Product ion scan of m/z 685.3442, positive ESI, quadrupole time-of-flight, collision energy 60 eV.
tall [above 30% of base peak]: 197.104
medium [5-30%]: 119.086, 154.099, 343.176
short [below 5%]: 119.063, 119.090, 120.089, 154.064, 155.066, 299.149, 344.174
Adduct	[2M+H]+
Formula	C18H22N4O3
Groups	amide, benzene ring, pyrrolidine
Smiles	Cc1ccc(C)c(CC(=O)N2CC3COCC3(c3nnc(N)o3)C2)c1
